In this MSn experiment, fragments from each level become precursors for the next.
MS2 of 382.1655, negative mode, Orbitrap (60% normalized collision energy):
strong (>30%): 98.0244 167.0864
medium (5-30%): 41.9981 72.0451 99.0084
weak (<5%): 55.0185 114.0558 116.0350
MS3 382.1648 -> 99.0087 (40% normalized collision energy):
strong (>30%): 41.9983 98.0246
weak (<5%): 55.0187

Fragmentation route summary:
C22H24NO5- -(C18H21NO2)-> C4H3O3-
- Adduct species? [M-H]-
- What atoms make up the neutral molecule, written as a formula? C22H25NO5
- Is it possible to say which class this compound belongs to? Benzene and substituted derivatives / Biphenyls and derivatives
- Candidate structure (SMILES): CC(CC(Cc1ccc(-c2ccccc2)cc1)NC(=O)CCC(=O)O)C(=O)O
- What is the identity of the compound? Sacubitrilat
